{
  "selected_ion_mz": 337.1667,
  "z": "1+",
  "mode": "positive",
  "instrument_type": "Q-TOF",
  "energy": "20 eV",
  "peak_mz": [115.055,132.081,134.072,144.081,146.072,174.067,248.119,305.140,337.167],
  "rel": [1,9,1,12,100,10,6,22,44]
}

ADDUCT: [M+H]+
FORMULA: C19H20N4O2
SMILES: COC1(c2ccccc2)CN(C(=O)Cn2ncc3cc(C)cnc32)C1
